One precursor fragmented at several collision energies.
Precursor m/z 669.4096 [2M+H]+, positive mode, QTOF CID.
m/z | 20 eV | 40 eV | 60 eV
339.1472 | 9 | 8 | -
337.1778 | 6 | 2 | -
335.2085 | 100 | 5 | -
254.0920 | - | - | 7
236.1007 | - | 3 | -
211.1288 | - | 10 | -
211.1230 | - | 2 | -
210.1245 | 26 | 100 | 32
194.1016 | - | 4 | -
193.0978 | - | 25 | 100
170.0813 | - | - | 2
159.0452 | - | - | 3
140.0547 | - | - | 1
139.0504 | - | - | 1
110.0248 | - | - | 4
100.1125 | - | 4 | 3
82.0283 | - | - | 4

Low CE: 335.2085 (C17H27N4O3+) most intense. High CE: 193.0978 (C10H13N2O2+) most intense.
{"fragments": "335.2085 C17H27N4O3+; 210.1245 C10H16N3O2+; 193.0978 C10H13N2O2+", "formula": "C17H26N4O3", "smiles": "Cc1cc(C(=O)N2CCC(NC(=O)NC3CCCCC3)CC2)on1"}
